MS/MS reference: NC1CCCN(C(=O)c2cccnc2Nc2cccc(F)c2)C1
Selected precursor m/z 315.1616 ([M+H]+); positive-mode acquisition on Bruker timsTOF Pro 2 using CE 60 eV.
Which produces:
75.023   8 C6H3+,
78.035   9,
84.081   7 C5H10N+,
95.030   32 C6H4F+,
121.041   6 C6H5N2O+,
133.046   14,
140.050   25,
160.056   7,
166.054   5,
167.061   33,
186.060   31 C11H7FN2+,
187.067   32 C11H8FN2+,
188.052   9,
195.056   7 C12H7N2O+,
214.055   13 C12H7FN2O+,
215.062   100 C12H8FN2O+
